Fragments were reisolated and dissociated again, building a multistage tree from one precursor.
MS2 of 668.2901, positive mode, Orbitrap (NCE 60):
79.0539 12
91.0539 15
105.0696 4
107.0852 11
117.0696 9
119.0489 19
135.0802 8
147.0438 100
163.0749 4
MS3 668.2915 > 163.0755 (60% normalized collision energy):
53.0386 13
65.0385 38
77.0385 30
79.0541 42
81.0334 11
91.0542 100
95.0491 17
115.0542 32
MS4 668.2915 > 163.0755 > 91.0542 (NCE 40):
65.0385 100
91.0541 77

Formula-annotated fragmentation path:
C32H46NO14+ -(C22H35NO12)-> C10H11O2+ -(C3H4O2)-> C7H7+
1. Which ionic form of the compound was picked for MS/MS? [M+NH4]+
2. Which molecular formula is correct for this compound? C32H42O14
3. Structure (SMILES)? CC(=O)OCC1(O)CCC2C(COC3OC(CO)C(O)C(O)C3OC(=O)C=Cc3ccc(O)cc3)=COC(OC(=O)CC(C)C)C21
